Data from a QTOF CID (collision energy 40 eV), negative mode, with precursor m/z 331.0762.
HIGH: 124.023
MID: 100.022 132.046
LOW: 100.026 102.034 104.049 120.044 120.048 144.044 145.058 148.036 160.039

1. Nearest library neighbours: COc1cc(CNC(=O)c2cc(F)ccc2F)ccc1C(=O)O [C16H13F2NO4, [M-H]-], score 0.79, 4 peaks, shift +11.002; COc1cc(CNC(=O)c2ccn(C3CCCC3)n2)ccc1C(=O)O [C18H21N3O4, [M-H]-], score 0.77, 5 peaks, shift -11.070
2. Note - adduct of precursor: [M-H]-
3. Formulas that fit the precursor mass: C16H16N2O4S (+1.2 ppm), C9H11ClF2N10 (+3.0 ppm), C18H17ClO4 (+5.8 ppm); 86 CHNOPSFCl formulas within 10 ppm
4. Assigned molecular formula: C16H16N2O4S
5. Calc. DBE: 10
6. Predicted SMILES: COc1cc(CNC(=O)c2csc(C3CC3)n2)ccc1C(=O)O
